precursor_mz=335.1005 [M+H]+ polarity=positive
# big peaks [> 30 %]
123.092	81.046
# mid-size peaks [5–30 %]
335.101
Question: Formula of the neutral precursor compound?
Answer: C15H18N4OS2
Question: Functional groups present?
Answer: thioether, thiophene, pyrazole, pyrimidine
Question: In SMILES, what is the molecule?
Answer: CCn1c(SCc2ccn(C(C)C)n2)nc2ccsc2c1=O
Question: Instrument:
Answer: Bruker timsTOF Pro 2
Question: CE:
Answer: 20/40/60 eV combined
Question: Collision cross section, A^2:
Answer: 173.7
